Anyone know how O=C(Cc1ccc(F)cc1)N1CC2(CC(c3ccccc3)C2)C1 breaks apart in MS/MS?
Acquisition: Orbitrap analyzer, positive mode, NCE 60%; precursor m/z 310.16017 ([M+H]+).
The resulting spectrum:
[[56.04957,2],[65.03870,2],[70.06517,2],[79.05428,12],[91.05433,100],[95.04940,4],[109.04505,94],[115.05449,22],[117.07018,10],[128.06238,17],[129.07019,68],[141.07029,4],[142.07821,19]]
